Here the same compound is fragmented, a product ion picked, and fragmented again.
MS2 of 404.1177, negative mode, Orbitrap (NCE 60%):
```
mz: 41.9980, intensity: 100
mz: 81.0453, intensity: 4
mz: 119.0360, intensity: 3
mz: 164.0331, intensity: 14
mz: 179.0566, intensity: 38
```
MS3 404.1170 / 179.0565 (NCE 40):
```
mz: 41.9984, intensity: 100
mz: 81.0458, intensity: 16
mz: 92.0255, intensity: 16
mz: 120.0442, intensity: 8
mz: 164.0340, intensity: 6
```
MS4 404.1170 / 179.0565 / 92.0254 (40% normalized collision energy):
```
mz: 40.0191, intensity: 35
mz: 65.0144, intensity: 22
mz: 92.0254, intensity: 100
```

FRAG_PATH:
C18H16F2N5O4-, minus C11H9F2NO2 gives C7H7N4O2-, minus C3H5NO2 gives C4H2N3-
adduct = [M-H]-
formula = C18H17F2N5O4
smiles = Cn1ccnc1C1(CNC(=O)c2ccc(OC3CC3(F)F)cc2)NC(=O)NC1=O
